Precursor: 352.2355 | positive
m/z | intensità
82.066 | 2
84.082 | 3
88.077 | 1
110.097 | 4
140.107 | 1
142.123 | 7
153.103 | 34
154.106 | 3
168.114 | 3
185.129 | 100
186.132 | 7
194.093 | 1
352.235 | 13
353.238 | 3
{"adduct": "[M+H]+", "neutral_mass": "351.2270", "formula": "C17H29N5O3", "fragments": "185.129 C9H17N2O2+; 153.103 C8H13N2O+; 142.123 C8H16NO+", "diagnostic_ions": "84.082 = tetrahydropyridinium (piperidine type)", "smiles": "COCCN1CCC(NC(=O)N2CCC(c3nc(C)no3)CC2)CC1", "instrument": "Bruker timsTOF Pro 2", "collision_energy": "20/40/60 eV combined", "ccs": "189.0"}
